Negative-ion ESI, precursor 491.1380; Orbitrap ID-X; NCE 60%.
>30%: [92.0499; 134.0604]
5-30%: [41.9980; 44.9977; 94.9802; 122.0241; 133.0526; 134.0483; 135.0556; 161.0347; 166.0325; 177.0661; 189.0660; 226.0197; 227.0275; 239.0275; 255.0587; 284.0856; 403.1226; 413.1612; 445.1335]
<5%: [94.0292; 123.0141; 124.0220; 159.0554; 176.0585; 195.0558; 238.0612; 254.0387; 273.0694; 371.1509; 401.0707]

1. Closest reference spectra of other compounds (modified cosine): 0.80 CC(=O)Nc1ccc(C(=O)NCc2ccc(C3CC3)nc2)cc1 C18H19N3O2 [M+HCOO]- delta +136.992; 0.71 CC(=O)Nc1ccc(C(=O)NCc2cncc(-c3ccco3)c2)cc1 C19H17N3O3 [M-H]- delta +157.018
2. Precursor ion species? [M+HCOO]-
3. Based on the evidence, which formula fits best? C24H22N4O3S
4. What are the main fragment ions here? 177.0661 C9H9N2O2-, 134.0604 C8H8NO-, 92.0499 C6H6N-
5. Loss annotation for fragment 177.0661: C16H14N2O3S
6. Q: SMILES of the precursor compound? c1c(CNC(=O)c2ccc(NC(C)=O)cc2)ccc2c1Sc1ncccc1C(=O)N2CC
7. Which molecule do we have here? 4-ACETAMIDO-N-[(6-ETHYL-5-OXO-5,6-DIHYDROPYRIDO[2,3-B][1,5]BENZOTHIAZEPIN-9-YL)METHYL]BENZAMIDE
